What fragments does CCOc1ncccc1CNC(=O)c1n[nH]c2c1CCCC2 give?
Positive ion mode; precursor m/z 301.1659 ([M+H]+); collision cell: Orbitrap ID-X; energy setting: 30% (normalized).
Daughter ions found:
<masses>136.0754 108.0440 166.0975 110.0597 167.0815 149.0708 177.1023</masses>
<heights>100 65 11 10 8 4 2</heights>
